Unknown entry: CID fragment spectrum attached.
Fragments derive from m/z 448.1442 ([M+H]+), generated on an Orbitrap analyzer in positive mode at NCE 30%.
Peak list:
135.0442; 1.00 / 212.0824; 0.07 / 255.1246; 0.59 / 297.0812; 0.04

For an [M+H]+ ion, the uncharged species has mass 448.1442 - 1.0073 = 447.1369 Da.
Formula: C23H21N5O3S, +0.9 ppm, RDBE 16 (one of 122 candidates at 5 ppm).
Fragment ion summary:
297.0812 C15H13N4OS+, loss of C8H9NO2
255.1246 C14H15N4O+, loss of C9H7NO2S
212.0824 C12H10N3O+, loss of C11H12N2O2S
135.0442 C8H7O2+, loss of C15H15N5OS; methylenedioxybenzyl or methoxybenzoyl
Which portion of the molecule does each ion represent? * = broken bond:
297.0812 *C(=S)N1CCN(c2ncnc3c2oc2ccccc23)CC1
255.1246 *N1CCN(c2ncnc3c2oc2ccccc23)CC1
135.0442 *Cc1ccc2c(c1)OCO2
Which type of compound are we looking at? Diazinanes / Piperazines
Compound: Amuvatinib. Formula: C23H21N5O3S. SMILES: S=C(NCc1ccc2c(c1)OCO2)N1CCN(c2ncnc3c2oc2ccccc23)CC1.
